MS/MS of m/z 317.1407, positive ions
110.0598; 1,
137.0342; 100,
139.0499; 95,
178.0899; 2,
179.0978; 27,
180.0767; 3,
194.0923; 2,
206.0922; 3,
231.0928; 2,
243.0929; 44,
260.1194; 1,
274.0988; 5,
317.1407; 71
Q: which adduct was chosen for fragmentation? [M+H]+
neutral_monoisotopic_mass: 316.1336
Give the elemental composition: C16H17FN4O2
Assigned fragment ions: 274.0988 C14H13FN3O2+, 180.0767 C8H10N3O2+, 179.0978 C10H12FN2+, 139.0499 C6H7N2O2+, 137.0342 C6H5N2O2+
Sum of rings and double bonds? 10
Candidate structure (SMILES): COc1ncc(C(=O)N2CCN(c3ccccc3F)CC2)cn1
State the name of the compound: 5-[4-(2-FLUOROPHENYL)PIPERAZINE-1-CARBONYL]-2-METHOXYPYRIMIDINE
Which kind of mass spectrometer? Orbitrap ID-X
Which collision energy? 20% (normalized)
